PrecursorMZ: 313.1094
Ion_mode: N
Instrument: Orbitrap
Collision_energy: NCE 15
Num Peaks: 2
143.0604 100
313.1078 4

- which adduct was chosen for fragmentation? [M-H]-
- Formula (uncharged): C19H14N4O
- How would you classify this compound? Quinolines and derivatives
- Which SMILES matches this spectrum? O=C(Nc1ccc2ncccc2c1)Nc1ccc2ncccc2c1
- Compound: 1,3-Di-6-quinolylurea
